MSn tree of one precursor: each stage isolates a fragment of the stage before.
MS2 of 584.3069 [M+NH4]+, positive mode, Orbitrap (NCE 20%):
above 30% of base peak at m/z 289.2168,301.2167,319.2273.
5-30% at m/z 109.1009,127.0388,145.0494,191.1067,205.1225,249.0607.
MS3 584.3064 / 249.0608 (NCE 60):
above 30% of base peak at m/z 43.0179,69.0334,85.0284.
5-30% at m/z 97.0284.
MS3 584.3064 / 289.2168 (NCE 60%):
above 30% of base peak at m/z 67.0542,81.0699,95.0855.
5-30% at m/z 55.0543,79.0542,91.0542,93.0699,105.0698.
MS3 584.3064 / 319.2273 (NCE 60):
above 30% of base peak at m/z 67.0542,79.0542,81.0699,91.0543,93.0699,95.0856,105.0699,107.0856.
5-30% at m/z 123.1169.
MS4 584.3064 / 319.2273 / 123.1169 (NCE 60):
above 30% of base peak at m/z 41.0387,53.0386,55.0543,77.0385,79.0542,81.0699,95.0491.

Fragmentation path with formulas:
C29H46NO11+, minus C20H33NO3 gives C9H13O8+
C29H46NO11+, minus C10H17NO9 gives C19H29O2+
C29H46NO11+, minus C9H15NO8 gives C20H31O3+, minus C11H16O3 gives C9H15+
Q: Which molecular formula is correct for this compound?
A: C29H42O11
Q: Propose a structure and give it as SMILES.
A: C12CCC(=C)C(CCC3=CCOC3=O)C1(C)CCCC2(C)COC1OC(COC(=O)CC(=O)O)C(O)C(O)C1O
